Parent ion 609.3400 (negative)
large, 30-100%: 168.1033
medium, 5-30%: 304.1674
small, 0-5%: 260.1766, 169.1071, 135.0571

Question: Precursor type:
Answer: [2M-H]-
Question: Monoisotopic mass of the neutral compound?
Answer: 305.1739
Question: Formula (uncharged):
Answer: C16H23N3O3
Question: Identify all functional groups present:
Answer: carboxylic acid; amide; pyrrolidine; pyrazole
Question: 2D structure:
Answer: Cn1nccc1CCC(=O)N1C(C(=O)O)CC2CCCCC21
Question: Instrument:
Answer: Bruker timsTOF Pro 2
Question: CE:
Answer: 60 eV
Question: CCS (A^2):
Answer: 246.2
